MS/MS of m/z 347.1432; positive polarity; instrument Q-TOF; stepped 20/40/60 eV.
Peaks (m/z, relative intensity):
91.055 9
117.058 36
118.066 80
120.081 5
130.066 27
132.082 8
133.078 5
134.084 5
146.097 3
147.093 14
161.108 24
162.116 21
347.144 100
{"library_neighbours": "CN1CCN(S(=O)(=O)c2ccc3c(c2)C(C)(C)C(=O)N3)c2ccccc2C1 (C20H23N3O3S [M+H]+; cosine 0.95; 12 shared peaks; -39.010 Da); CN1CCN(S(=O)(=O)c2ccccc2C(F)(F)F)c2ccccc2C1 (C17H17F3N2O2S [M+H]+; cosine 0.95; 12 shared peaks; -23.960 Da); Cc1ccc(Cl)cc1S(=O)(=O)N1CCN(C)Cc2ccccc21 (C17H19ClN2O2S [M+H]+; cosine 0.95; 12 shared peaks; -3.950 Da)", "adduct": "[M+H]+", "candidate_formulas": "C16H16F2N6O (+1.6 ppm), C18H22N2O3S (+2.3 ppm), C12H24F2N2O5S (-4.3 ppm), C9H21F2N6O4P (+8.5 ppm); 78 CHNOPSFCl formulas within 10 ppm", "formula": "C18H22N2O3S", "fragments": "162.116 C10H14N2+; 161.108 C10H13N2+; 147.093 C9H11N2+; 132.082 C9H10N+; 130.066 C9H8N+; 118.066 C8H8N+; 117.058 C8H7N+; 91.055 C7H7+", "diagnostic_ions": "91.055 = benzyl/tropylium", "smiles": "CCOc1ccc(S(=O)(=O)N2CCN(C)Cc3ccccc32)cc1"}
